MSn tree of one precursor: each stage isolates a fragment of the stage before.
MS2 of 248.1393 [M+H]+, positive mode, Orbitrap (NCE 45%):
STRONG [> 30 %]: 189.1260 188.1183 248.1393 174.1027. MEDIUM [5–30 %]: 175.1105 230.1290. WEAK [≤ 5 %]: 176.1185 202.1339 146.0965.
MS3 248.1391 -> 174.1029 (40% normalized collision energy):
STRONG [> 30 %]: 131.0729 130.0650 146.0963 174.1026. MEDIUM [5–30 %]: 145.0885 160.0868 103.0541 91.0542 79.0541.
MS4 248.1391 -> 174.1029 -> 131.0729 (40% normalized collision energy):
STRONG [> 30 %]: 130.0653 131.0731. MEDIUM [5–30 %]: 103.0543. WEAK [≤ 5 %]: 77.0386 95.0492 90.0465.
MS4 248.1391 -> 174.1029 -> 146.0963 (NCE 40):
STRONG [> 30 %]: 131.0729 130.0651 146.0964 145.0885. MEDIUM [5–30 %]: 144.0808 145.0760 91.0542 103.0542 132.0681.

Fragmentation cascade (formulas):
C13H18N3O2+ -(C3H6O2)-> C10H12N3+ -(CH3N2)-> C9H9N+
C13H18N3O2+ -(C3H6O2)-> C10H12N3+ -(N2)-> C10H12N+
Question: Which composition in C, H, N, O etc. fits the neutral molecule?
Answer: C13H17N3O2
Question: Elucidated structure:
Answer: Cc1nn(C)c2nc(C)c(CCC(=O)O)c(C)c12
